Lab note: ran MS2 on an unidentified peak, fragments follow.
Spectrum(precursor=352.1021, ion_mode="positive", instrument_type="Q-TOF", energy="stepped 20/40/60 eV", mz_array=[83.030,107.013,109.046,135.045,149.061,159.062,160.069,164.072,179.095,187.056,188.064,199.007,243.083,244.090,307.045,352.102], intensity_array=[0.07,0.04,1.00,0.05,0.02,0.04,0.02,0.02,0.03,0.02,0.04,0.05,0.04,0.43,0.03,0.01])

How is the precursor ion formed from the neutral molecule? [M+H]+
Molecular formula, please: C17H18FNO4S
Predicted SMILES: Fc1cccc(CN(CC)S(=O)(=O)c2ccc3c(c2)OCCO3)c1
